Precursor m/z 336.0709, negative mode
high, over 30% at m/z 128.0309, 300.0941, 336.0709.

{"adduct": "[M+Cl]-", "neutral_mass": "301.1027", "candidate_formulas": "C12H20N3O2PS (+0.4 ppm), C10H23NO5S2 (-0.9 ppm), C9H10F3N9 (+1.2 ppm), C10H15N5O6 (-2.4 ppm), C16H13F2N3O (-3.9 ppm); 19 CHNOPSFCl formulas within 5 ppm", "formula": "C16H13F2N3O", "precursor_ion": "C16H13ClF2N3O-", "fragments": "300.0941 C16H12F2N3O-, 128.0309 C6H4F2N-", "rdbe": "11", "groups": "urea; benzene ring; indole; aryl fluoride", "smiles": "Cn1cc(NC(=O)Nc2ccc(F)c(F)c2)c2ccccc21", "instrument": "Orbitrap ID-X", "collision_energy": "NCE 15"}
